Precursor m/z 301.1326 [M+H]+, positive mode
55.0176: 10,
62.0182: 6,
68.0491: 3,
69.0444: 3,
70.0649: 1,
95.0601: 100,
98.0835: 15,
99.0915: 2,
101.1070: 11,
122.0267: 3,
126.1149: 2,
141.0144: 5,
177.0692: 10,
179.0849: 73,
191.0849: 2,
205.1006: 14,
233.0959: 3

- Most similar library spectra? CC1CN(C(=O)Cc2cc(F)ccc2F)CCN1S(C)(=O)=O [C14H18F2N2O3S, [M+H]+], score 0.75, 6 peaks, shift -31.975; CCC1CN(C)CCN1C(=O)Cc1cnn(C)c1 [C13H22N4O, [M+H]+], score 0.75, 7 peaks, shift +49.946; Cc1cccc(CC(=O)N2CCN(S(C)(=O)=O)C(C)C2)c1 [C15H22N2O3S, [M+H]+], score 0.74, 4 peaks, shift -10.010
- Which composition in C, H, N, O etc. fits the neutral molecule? C12H20N4O3S
- The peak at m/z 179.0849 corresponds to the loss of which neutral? C6H6N2O
- Suggested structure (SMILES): C1CN(C(=O)C(C)n2cccn2)CCN(S(C)(=O)=O)C1
- Instrument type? Orbitrap ID-X
- CE: 45% (normalized)
